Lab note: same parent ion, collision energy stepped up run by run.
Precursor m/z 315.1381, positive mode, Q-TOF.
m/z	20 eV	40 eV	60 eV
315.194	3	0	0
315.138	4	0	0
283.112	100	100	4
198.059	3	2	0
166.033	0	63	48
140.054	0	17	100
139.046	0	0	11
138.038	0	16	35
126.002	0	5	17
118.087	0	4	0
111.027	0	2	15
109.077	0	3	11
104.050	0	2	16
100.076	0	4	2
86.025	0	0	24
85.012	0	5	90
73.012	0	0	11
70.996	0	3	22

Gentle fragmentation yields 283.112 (C13H19N2O3S+) as the main ion, while stronger fragmentation makes 140.054 (C7H10NS+) the main ion.
Adduct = [M+H]+
Formula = C14H22N2O4S
Smiles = COC(C)(C)c1nc(C)c(C(=O)N2CCC(O)(CO)C2)s1
